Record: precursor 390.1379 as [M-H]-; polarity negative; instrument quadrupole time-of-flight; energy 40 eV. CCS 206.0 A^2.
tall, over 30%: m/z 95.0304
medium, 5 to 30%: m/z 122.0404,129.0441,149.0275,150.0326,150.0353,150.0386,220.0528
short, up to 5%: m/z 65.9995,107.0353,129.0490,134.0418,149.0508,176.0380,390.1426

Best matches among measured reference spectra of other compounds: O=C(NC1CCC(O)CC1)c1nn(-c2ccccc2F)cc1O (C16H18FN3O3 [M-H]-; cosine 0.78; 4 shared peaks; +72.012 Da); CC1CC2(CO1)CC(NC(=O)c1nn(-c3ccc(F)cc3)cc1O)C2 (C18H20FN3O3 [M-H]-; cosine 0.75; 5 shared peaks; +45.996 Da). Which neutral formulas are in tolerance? C12H29N3O7S2 (+1.2 ppm), C21H18FN5O2 (+1.8 ppm), C20H23ClFN3O2 (-2.8 ppm), C13H23ClFN9S (-4.6 ppm), C12H25F3N5O2PS (+8.5 ppm); 112 CHNOPSFCl formulas within 10 ppm. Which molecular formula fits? C21H18FN5O2. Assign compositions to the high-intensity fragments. 150.0326 C6H4N3O2-; 95.0304 C6H4F-. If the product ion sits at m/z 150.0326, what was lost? C15H13FN2. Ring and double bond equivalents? 15. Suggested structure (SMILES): O=C(NCCc1ccn(-c2ccccc2)n1)c1nn(-c2ccc(F)cc2)cc1O.
